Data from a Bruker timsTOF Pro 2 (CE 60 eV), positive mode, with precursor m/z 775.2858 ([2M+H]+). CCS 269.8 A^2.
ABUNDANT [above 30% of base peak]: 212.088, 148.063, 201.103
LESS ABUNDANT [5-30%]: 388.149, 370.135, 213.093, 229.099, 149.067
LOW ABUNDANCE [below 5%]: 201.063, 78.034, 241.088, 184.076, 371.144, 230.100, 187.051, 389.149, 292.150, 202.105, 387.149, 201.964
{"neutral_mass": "387.1394", "formula": "C20H19F2N3O3", "precursor_ion": "C40H39F4N6O6+", "fragments": "212.088 C11H12F2NO+, 184.076 C12H10NO+, 78.034 C5H4N+", "rdbe": "12", "groups": "lactam, aniline nitrogen, benzene ring", "smiles": "O=C1Cc2cc(NC3CCCN(c4ccc(OC(F)F)cc4)C3=O)ccc2N1"}
